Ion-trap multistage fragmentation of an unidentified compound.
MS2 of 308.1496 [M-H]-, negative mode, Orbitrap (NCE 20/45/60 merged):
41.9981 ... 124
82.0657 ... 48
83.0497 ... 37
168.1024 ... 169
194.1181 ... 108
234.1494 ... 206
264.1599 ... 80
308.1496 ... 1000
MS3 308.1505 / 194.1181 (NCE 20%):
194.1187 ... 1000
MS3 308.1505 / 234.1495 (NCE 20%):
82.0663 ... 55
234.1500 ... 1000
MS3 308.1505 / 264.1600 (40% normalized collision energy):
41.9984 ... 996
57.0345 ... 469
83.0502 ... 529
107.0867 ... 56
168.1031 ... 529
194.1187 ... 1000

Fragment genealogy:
C16H22NO5-, minus C5H6O3 gives C11H16NO2-
C16H22NO5-, minus C2H2O3 gives C14H20NO2-
C16H22NO5-, minus CO2 gives C15H22NO3-
FORMULA	C16H23NO5
SMILES	O=C(O)C12COCC1CN(C(=O)C1(C3CC3)CCOCC1)C2
